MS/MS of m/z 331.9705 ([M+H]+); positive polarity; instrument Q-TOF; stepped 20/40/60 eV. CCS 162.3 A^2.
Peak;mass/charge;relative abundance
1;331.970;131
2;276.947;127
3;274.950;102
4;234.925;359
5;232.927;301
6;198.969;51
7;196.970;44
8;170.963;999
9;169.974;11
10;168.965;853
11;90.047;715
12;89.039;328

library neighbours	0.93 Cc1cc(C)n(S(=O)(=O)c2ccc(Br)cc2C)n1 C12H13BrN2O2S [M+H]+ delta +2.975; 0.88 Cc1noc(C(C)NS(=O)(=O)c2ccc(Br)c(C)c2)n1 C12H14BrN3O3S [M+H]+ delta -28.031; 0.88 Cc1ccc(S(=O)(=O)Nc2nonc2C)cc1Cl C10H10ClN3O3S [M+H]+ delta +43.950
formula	C10H10BrN3O3S
precursor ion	C10H11BrN3O3S+
fragments	232.927 C7H6BrO2S+; 168.965 C7H6Br+; 90.047 C7H6+; 89.039 C7H5+
smiles	Cc1ccc(Br)cc1S(=O)(=O)Nc1nonc1C
